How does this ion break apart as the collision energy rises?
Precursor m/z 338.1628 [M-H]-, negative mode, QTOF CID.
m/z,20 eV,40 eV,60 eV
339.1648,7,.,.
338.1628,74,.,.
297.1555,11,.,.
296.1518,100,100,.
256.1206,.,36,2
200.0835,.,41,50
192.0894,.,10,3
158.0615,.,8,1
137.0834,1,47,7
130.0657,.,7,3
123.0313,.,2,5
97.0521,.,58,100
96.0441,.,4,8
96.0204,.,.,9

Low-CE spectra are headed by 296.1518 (C16H18N5O-); high-CE spectra are headed by 97.0521 (C3H5N4-).
- Assign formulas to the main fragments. 296.1518 C16H18N5O-, 256.1206 C13H14N5O-, 137.0834 C6H9N4-, 97.0521 C3H5N4-
- Elemental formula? C18H21N5O2
- Top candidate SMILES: n1nc(C)n(C2CC2)c1NC(=O)C1Cc2ccccc2CN1C(C)=O
